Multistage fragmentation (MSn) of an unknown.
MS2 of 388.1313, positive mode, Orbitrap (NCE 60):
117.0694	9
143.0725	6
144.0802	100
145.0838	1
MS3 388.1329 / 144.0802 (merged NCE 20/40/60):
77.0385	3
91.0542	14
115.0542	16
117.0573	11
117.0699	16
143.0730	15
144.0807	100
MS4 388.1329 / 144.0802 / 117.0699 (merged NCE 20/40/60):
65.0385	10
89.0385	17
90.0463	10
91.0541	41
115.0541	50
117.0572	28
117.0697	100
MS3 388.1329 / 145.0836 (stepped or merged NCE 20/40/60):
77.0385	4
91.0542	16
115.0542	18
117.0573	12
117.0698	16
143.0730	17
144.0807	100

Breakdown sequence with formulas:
C19H22N3O4S+, minus C9H12N2O4S gives C10H10N+, minus CHN gives C9H9+
Question: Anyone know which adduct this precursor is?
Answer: [M+H]+
Question: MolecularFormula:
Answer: C19H21N3O4S
Question: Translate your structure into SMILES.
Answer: COc1ccc(S(=O)(=O)NCCc2c[nH]c3ccccc23)cc1NC(C)=O
